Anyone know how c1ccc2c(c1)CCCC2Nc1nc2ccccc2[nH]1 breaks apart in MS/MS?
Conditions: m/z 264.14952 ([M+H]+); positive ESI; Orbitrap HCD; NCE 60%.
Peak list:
strong (>30%): 91.05411 131.08556 134.07128
medium (5-30%): 92.04937 129.06995
weak (<5%): 116.06203
